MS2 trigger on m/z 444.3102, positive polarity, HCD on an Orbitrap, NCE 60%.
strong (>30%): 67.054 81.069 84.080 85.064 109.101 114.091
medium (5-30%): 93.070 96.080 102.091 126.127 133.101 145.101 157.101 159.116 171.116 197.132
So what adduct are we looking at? [M+H]+. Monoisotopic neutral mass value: 443.3036. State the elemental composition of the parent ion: C27H42NO4+. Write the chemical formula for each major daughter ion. 114.091 C6H12NO+; 109.101 C8H13+; 85.064 C5H9O+; 84.080 C5H10N+; 67.054 C5H7+. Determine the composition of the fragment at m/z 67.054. C5H7+. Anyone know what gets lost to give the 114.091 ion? C21H30O3. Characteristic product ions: 84.080 = tetrahydropyridinium (piperidine type). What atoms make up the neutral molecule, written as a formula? C27H41NO4. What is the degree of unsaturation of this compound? 8. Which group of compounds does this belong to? Lipids and lipid-like molecules / Steroids and steroid derivatives. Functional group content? ketone, alcohol, secondary amine, piperidine. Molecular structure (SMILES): CC1=C2C(O)C3C(CC(=O)C4CC(O)CCC43C)C2CCC12OC1CC(C)CNC1C2C. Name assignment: Yibeissine.
